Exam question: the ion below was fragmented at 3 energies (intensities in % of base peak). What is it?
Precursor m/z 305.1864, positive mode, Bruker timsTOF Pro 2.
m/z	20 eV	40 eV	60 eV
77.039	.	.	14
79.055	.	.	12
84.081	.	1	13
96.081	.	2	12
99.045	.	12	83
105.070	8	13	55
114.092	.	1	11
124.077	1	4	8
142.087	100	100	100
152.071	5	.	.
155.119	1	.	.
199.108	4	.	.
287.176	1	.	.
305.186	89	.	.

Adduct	[M+H]+
Fragments	142.087 C7H12NO2+; 114.092 C6H12NO+; 105.070 C8H9+; 99.045 C5H7O2+; 96.081 C6H10N+; 84.081 C5H10N+; 79.055 C6H7+; 77.039 C6H5+
Formula	C17H24N2O3
Smiles	Cc1ccccc1CN(C)C(=O)CN1CCCC(C(=O)O)C1
